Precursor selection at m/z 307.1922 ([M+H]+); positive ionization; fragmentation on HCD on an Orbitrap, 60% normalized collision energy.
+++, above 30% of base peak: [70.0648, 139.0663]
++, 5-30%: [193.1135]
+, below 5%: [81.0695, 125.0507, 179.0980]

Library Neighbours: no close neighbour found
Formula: C16H23FN4O
Fragments: 193.1135 C11H14FN2+, 139.0663 C7H8FN2+, 125.0507 C6H6FN2+, 70.0648 C4H8N+
Smiles: O=C(NCC1CCCN(c2ccc(F)cn2)C1)C1CCCN1
